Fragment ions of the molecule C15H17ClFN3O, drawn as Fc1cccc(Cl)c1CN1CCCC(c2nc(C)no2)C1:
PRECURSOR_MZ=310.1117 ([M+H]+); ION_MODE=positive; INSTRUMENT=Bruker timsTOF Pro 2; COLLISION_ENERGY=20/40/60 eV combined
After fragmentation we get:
strong (>30%): 143.006 [C7H5ClF+] 310.112 [C15H18ClFN3O+]
medium (5-30%): 107.029 [C7H4F+] 108.037 [C7H5F+]
weak (<5%): 83.027 116.991 166.098 [C8H12N3O+] 226.080 [C12H14ClFN+]
